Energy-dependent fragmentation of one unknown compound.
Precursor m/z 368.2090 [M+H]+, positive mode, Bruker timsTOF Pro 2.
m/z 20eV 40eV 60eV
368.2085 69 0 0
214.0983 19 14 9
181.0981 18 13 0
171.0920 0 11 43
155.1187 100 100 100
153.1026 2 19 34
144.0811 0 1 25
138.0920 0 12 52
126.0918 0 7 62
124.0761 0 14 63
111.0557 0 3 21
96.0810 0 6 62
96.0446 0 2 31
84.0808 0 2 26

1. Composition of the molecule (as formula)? C20H25N5O2
2. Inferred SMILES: CN1CC2C(CCCN2C(=O)NCCc2ccc(-n3cccn3)cc2)C1=O
